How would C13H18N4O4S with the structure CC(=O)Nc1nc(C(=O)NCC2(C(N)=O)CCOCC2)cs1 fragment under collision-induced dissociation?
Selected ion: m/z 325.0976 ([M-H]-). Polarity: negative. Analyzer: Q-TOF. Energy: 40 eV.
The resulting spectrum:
141.0129:100 C5H5N2OS-
99.0027:55 C3H3N2S-
283.0879:23 C11H15N4O3S-
83.0263:20 C3H3N2O-
266.0609:20 C11H12N3O3S-
183.0769:9 C8H11N2O3-
107.0260:5 C5H3N2O-
70.9836:2
325.0946:2 C13H17N4O4S-
CCS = 175.4
